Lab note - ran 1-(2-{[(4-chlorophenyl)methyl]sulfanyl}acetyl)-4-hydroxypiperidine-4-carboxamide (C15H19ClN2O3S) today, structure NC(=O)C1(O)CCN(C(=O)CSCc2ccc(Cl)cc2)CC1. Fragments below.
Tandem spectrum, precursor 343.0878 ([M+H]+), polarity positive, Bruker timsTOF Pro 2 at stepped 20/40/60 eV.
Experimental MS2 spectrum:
89.0386 0.09 <C7H5+>, 98.0606 0.03 <C5H8NO+>, 98.9995 0.03, 100.0758 0.05 <C5H10NO+>, 125.0157 1.00 <C7H6Cl+>, 145.0973 0.14 <C6H13N2O2+>
343.0870 0.21 <C15H20ClN2O3S+>
CCS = 170.1
